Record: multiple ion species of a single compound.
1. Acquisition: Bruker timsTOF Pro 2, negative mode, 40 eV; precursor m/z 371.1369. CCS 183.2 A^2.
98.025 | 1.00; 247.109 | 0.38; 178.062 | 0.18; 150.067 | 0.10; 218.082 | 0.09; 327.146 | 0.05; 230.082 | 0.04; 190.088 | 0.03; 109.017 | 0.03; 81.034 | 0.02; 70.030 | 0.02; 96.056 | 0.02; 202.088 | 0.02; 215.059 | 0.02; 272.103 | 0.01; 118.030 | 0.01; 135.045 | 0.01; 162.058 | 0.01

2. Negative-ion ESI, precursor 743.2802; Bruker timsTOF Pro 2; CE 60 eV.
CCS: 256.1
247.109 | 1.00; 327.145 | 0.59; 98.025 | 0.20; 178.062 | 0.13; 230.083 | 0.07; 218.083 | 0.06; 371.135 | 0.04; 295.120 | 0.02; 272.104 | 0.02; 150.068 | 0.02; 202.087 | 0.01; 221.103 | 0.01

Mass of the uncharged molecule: 372.1442 from 371.1369 as [M-H]-; 372.1437 from 743.2802 as [2M-H]-.
Neutral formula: C18H20N4O5
MS2 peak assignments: from the [M-H]- precursor, 247.109 C13H15N2O3-; 218.082 C12H12NO3-; 178.062 C8H8N3O2-; 150.067 C7H8N3O-; 98.025 C4H4NO2-
Proposed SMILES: OC(=O)Cn1ccc(NC(=O)C2CC(=O)N(Cc3ccc(OC)cc3)C2)n1
